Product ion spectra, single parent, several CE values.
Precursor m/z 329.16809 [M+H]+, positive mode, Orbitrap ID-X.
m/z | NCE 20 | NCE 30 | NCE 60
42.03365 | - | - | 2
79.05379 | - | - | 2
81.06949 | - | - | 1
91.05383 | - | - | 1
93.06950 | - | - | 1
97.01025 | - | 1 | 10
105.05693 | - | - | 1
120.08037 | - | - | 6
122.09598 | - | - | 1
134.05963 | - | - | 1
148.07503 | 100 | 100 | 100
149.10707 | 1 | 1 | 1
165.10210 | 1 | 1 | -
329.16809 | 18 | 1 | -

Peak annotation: 148.07503 C9H10NO+
Which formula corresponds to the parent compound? C19H24N2OS
Translate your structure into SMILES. CN(C)c1ccc(C(=O)NCC2(c3cccs3)CCCC2)cc1
